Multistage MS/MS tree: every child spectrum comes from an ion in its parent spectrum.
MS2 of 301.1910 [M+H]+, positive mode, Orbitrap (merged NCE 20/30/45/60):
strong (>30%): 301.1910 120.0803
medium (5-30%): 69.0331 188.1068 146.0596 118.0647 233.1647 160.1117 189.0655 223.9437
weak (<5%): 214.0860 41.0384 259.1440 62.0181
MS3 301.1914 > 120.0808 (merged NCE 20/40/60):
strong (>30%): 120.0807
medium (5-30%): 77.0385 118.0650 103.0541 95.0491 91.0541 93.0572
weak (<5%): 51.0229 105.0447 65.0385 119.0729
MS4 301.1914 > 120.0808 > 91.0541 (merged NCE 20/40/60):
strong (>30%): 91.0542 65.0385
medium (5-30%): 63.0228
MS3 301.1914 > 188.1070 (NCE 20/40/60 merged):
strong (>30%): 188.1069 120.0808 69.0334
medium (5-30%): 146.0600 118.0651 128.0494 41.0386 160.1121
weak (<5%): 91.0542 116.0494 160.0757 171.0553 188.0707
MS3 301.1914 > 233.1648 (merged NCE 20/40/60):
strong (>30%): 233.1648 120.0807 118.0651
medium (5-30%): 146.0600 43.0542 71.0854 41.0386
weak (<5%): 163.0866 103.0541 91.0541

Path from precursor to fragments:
C18H25N2O2+ -(C10H15NO2)-> C8H10N+ -(CH3N)-> C7H7+
C18H25N2O2+ -(C6H11NO)-> C12H14NO+
C18H25N2O2+ -(C4H4O)-> C14H21N2O+
{"formula": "C18H24N2O2", "name": "1-CYCLOPROPANECARBONYL-N-(3-METHYLBUTYL)-2,3-DIHYDRO-1H-INDOLE-4-CARBOXAMIDE", "smiles": "CC(C)CCNC(=O)c1cccc2c1CCN2C(=O)C1CC1"}
